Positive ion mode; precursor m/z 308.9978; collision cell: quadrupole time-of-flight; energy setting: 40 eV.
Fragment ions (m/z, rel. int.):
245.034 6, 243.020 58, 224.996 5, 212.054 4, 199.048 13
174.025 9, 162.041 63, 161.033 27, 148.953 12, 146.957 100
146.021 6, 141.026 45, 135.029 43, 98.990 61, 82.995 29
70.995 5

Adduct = [M+H]+
Formula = C10H7F3N2O2S2
Fragments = 224.996 C9H6FN2S2+, 162.041 C6H5F3N2+, 161.033 C6H4F3N2+, 146.957 C4H3O2S2+, 146.021 C6H3F3N+, 141.026 C6H3F2N2+, 82.995 C4H3S+
Groups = sulfonamide; pyridine; thiophene; trifluoromethyl
Smiles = FC(F)(F)c1ccnc(NS(=O)(=O)c2cccs2)c1
